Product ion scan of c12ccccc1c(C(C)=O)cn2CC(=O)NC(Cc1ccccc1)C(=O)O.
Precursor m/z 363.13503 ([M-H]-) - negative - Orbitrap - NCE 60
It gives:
strong (>30%): 128.04952 147.04395 158.05983
medium (5-30%): 41.99794 72.00833 116.04961 130.06514 157.05208 164.07037 170.05984 172.07547
weak (<5%): 41.00271
